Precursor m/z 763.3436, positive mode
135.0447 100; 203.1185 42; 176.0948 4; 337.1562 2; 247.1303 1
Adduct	[2M+H]+
Neutral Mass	381.1689
Formula	C21H23N3O4
Fragments	203.1185 C12H15N2O+; 135.0447 C8H7O2+
Smiles	CC(Nc1ccc(N2CCCC2=O)cc1)C(=O)NCc1ccc2c(c1)OCO2
Name	N-[(1,3-dioxaindan-5-yl)methyl]-2-{[4-(2-oxopyrrolidin-1-yl)phenyl]amino}propanamide
Instrument	Bruker timsTOF Pro 2
Collision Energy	60 eV
Ccs	266.4
